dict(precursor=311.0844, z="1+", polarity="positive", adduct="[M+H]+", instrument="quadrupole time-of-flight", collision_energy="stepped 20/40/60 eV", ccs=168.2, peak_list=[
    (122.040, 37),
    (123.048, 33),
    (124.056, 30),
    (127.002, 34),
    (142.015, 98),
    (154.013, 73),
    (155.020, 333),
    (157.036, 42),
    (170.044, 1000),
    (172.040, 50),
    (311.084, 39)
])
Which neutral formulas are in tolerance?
C9H18N4O4S2 (+0.6 ppm), C12H14F4N2OS (+2.7 ppm), C7H17F3N4O2S2 (+8.5 ppm); 69 CHNOPSFCl formulas within 10 ppm
Which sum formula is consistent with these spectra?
C12H14F4N2OS
Precursor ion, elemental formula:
C12H15F4N2OS+
Exercise: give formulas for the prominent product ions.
170.044 C8H9FNS+, 154.013 C7H5FNS+, 127.002 C6H4FS+, 123.048 C7H6FN+, 122.040 C7H5FN+
Identify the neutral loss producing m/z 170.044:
C4H6F3NO
Substructures:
amide; aniline nitrogen; thioether; benzene ring; trifluoromethyl; aryl fluoride
Can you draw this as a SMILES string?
CSc1ccc(NCC(=O)N(C)CC(F)(F)F)cc1F
